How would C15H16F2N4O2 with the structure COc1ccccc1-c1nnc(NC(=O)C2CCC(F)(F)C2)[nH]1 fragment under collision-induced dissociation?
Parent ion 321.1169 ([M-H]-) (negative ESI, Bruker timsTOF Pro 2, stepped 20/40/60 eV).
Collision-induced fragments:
over 30%: 174.055; 189.078 [C9H9N4O-]; 301.111 [C15H14FN4O2-]; 321.118 [C15H15F2N4O2-] | 5 to 30%: 118.030; 201.042 [C9H5N4O2-]
Collision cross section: 177.8
